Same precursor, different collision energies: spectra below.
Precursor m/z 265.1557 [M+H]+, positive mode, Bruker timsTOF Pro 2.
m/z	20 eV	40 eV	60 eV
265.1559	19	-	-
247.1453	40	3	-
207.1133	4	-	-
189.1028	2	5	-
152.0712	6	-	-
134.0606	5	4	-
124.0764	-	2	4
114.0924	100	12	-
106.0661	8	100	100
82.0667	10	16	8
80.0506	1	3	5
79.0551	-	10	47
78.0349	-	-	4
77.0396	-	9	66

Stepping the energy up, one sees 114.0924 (C6H12NO+) lose its lead to 106.0661 (C7H8N+).
Which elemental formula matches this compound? C14H20N2O3
Compound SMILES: CCc1ccnc(C(=O)N2CC(OC)CC2CO)c1
Name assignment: [(2S,4R)-1-(4-ethylpyridine-2-carbonyl)-4-methoxypyrrolidin-2-yl]methanol
